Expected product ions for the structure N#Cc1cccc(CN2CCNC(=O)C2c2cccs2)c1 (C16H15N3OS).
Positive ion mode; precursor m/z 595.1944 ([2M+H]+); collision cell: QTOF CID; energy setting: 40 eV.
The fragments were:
125.005 20 C6H5OS+
174.101 19 C10H12N3+
214.098 52 C12H12N3O+
270.106 73 C15H16N3S+
298.101 100 C16H16N3OS+
Collision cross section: 224.7
